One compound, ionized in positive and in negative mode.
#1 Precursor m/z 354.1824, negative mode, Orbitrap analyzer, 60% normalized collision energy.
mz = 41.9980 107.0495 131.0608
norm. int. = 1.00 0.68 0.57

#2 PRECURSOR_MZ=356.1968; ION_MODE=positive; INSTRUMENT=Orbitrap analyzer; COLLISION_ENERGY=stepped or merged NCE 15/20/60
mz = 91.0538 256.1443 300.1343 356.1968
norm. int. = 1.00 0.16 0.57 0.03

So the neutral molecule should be 355.1897 from 354.1824 as [M-H]-; 355.1895 from 356.1968 as [M+H]+.
Formula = C20H25N3O3
Fragments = from the [M-H]- precursor, 131.0608 C8H7N2-; 41.9980 CNO-
Smiles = C1C(=O)CCC1c1cc(NC(=O)OCc2ccccc2)n(C(C)(C)C)n1
